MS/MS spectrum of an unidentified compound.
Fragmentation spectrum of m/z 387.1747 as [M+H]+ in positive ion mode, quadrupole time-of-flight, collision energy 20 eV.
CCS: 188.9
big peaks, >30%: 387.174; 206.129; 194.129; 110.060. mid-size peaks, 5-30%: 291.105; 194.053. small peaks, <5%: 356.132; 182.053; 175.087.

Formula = C19H20F2N6O
Groups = lactam; aniline nitrogen; benzene ring; pyrazole; pyrimidine; aryl fluoride
Smiles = Cc1c(C2C(CNc3ncnc4cc(F)c(F)cc34)CC(=O)N2C)cnn1C
